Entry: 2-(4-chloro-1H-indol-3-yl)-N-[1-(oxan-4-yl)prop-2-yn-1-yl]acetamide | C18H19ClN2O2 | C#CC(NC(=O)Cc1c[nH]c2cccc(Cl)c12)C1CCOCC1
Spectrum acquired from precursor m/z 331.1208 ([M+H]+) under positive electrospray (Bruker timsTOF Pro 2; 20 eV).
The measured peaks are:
# LOW [up to 5%]
180.1005 [C10H14NO2+] 209.0475 [C10H10ClN2O+]
# MID [5 to 30%]
123.0806 [C8H11O+]
# HIGH [over 30%]
140.1072 [C8H14NO+] 164.0265 [C9H7ClN+] 331.1207 [C18H20ClN2O2+]
Collision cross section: 171.1
